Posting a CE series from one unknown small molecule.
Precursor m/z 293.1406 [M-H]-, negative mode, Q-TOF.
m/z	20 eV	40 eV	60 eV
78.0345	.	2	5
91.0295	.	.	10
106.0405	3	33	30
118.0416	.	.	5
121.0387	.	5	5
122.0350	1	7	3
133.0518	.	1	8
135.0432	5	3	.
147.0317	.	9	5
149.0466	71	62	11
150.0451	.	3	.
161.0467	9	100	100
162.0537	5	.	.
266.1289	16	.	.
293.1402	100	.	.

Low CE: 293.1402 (C17H17N4O-) most intense. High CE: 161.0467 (C7H5N4O-) most intense.
FORMULA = C17H18N4O
SMILES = Cc1noc2ncnc(NCC3CCCc4ccccc43)c12
NAME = 3-methyl-N-[(1,2,3,4-tetrahydronaphthalen-1-yl)methyl]-[1,2]oxazolo[5,4-d]pyrimidin-4-amine
